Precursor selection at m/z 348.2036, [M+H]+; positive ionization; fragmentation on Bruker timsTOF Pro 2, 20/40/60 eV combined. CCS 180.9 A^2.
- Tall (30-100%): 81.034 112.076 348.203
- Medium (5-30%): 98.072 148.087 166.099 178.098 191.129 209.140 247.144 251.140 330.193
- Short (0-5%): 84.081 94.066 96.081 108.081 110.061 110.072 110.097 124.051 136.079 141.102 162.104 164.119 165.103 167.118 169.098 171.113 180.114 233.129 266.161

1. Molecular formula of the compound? C17H25N5O3
2. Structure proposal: CN(Cc1ccco1)C(=O)CN1CCCC(O)(Cc2nncn2C)C1
